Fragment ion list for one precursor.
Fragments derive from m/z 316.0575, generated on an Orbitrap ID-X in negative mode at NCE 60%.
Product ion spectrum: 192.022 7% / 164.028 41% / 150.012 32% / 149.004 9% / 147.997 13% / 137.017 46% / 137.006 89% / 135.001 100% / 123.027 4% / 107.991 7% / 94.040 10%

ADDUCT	[M-H]-
FORMULA	C15H15N3OS2
SMILES	CSc1ccc(C(O)CNc2ncnc3ccsc23)cc1
